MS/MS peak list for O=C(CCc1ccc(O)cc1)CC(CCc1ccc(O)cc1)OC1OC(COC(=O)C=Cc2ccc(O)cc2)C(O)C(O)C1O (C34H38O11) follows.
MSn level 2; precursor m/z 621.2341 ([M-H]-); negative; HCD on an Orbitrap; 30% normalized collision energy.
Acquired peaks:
+++ (30-100%)	163.040 / 205.050 / 235.060 / 265.070
++ (5-30%)	145.030 / 177.056 / 189.092 / 295.132 / 313.070
+ (0-5%)	119.050 / 161.060
